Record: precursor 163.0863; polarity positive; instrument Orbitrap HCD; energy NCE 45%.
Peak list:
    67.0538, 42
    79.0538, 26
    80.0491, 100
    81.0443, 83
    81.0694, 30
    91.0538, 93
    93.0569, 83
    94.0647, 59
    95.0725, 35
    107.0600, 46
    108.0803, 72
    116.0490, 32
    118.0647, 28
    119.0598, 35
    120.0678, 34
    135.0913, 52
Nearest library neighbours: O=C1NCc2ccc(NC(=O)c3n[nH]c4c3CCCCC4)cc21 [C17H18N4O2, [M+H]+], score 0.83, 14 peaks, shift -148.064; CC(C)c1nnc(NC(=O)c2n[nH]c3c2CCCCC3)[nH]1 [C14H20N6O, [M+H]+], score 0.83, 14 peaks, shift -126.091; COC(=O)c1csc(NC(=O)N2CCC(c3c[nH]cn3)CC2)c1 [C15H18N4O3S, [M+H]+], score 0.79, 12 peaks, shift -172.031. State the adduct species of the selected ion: [M+H-H2O]+. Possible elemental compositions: C9H12N2O2 (-1.6 ppm), C4H13ClN6 (+3.1 ppm). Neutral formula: C9H12N2O2. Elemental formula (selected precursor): C9H11N2O+. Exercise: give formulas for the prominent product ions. 135.0913 C8H11N2+; 120.0678 C7H8N2+; 119.0598 C7H7N2+; 116.0490 C8H6N+; 107.0600 C6H7N2+; 93.0569 C6H7N+; 81.0443 C4H5N2+; 67.0538 C5H7+. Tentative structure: O=C(O)c1n[nH]c2c1CCCCC2.
